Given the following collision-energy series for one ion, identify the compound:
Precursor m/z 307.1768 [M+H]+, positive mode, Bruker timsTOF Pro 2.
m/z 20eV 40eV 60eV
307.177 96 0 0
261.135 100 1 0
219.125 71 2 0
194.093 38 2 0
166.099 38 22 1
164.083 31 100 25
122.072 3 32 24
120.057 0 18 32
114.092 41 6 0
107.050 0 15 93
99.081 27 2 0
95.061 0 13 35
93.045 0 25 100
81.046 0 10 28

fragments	261.135 C13H17N4O2+; 219.125 C11H15N4O+; 194.093 C9H12N3O2+; 166.099 C8H12N3O+; 164.083 C8H10N3O+; 122.072 C6H8N3+; 120.057 C6H6N3+; 114.092 C6H12NO+
formula	C15H22N4O3
name	rac-N-[(1R,2S)-2-ethoxy-2-methylcyclopropyl]-2-(morpholin-4-yl)pyrimidine-4-carboxamide
smiles	CCOC1(C)CC1NC(=O)c1ccnc(N2CCOCC2)n1
